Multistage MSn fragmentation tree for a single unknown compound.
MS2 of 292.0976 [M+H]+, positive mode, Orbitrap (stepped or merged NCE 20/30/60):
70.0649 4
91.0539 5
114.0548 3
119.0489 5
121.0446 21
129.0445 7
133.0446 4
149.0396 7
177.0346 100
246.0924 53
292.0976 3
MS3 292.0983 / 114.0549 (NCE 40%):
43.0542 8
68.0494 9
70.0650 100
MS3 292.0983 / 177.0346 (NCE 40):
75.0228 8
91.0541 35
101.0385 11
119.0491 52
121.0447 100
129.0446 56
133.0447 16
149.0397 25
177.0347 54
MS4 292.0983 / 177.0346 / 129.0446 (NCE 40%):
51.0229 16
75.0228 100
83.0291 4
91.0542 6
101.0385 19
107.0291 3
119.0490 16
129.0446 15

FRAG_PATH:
C15H15FNO4+, minus C10H7FO2 gives C5H8NO2+
C15H15FNO4+, minus C5H9NO2 gives C10H6FO2+
FORMULA	C15H14FNO4
SMILES	Cc1c(C(=O)N2CCCC2C(=O)O)oc2c(F)cccc12
